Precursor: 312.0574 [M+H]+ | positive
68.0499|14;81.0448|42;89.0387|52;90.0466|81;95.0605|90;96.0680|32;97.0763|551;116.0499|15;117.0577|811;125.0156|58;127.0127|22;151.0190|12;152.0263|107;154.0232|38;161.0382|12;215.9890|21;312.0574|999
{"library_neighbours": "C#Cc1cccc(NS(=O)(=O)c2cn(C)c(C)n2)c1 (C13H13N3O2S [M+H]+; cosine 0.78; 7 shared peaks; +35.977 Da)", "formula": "C13H14ClN3O2S", "fragments": "152.0263 C8H7ClN+; 125.0156 C7H6Cl+; 117.0577 C8H7N+; 97.0763 C5H9N2+; 95.0605 C5H7N2+; 90.0466 C7H6+; 89.0387 C7H5+; 81.0448 C4H5N2+", "diagnostic_ions": "125.0156 = chlorobenzyl", "rdbe": "8", "smiles": "Cc1cnn(C)c1S(=O)(=O)N1Cc2ccc(Cl)cc2C1", "instrument": "Bruker timsTOF Pro 2", "collision_energy": "20/40/60 eV combined", "ccs": "170.7"}
